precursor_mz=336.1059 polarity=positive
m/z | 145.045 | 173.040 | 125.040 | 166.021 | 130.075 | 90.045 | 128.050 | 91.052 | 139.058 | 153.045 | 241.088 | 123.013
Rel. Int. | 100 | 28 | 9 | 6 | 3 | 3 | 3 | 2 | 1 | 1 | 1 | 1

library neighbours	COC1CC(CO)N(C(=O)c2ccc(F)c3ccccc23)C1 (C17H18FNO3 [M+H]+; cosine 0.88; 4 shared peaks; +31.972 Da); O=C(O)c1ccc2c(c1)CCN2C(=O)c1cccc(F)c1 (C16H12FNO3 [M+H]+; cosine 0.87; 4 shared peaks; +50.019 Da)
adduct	[M+H]+
formula	C17H18FNO3S
fragments	173.040 C11H6FO+; 145.045 C10H6F+
smiles	CS(=O)(=O)C1CCCN(C(=O)c2ccc(F)c3ccccc23)C1
instrument	Bruker timsTOF Pro 2
collision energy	60 eV
ccs	170.7
